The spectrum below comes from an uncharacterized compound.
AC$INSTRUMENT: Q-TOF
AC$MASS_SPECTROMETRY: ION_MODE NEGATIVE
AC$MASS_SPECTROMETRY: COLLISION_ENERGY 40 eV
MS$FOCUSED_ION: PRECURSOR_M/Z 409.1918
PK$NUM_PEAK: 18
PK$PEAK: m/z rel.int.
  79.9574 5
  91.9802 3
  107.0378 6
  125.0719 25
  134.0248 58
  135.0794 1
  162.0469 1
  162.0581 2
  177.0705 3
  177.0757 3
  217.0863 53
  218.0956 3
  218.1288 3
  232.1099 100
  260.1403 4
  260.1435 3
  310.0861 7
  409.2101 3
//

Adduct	[M-H]-
Formula	C19H30N4O4S
Smiles	COc1ccc(NC(=O)CN2CCN(S(=O)(=O)N3CCCCCC3)CC2)cc1
